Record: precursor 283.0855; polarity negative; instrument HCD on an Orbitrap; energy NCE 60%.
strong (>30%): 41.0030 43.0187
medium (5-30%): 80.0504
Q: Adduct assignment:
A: [M-H]-
Q: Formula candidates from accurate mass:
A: C13H17ClN2O3 (0.0 ppm), C8H14F2N4O5 (-1.6 ppm), C11H21FO3S2 (+4.1 ppm), C9H18F2N4S2 (-4.6 ppm); 15 CHNOPSFCl formulas within 5 ppm
Q: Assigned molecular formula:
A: C13H17ClN2O3
Q: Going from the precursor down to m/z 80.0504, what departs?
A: C8H10ClNO3
